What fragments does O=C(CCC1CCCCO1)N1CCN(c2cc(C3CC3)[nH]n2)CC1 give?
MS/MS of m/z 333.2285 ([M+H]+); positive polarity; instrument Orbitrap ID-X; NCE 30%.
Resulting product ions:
81.070   7 = C6H9+, 85.028   2 = C4H5O2+, 95.085   10 = C7H11+, 97.065   8 = C6H9O+, 123.080   19 = C8H11O+, 141.091   48 = C8H13O2+, 193.145   100 = C10H17N4+, 333.228   17 = C18H29N4O2+
